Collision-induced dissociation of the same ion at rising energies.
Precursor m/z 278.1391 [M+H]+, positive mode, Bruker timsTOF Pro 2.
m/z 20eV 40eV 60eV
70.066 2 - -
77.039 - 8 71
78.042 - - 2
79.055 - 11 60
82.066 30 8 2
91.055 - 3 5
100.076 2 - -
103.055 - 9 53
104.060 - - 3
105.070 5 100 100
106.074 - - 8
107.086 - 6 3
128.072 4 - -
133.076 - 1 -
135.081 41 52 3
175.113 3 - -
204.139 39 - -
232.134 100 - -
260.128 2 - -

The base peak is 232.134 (C14H18NO2+) when the collision energy is low and 105.070 (C8H9+) when it is high.
Main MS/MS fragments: 232.134 C14H18NO2+; 204.139 C13H18NO+; 135.081 C9H11O+; 105.070 C8H9+; 103.055 C8H7+; 82.066 C5H8N+; 79.055 C6H7+; 77.039 C6H5+. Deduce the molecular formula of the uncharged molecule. C15H19NO4. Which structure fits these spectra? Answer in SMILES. Cc1ccc(OCC(=O)NC2(C(=O)O)CCC2)c(C)c1. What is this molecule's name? 1-[2-(2,4-dimethylphenoxy)acetamido]cyclobutane-1-carboxylic acid.
